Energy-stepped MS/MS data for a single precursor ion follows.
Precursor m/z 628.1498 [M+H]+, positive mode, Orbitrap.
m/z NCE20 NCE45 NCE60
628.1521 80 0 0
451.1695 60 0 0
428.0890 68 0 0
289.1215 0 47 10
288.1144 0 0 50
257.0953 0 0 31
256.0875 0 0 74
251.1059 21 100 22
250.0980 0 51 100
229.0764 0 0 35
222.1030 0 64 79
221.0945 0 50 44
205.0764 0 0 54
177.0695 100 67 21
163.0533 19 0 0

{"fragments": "222.1030 C14H12N3+; 177.0695 C6H13N2O2S+; 163.0533 C5H11N2O2S+", "formula": "C29H27F2N5O5S2", "smiles": "COc1ncc(-c2ccc3nccc(C#CCN4CCN(S(C)(=O)=O)CC4)c3c2)cc1NS(=O)(=O)c1ccc(F)cc1F"}
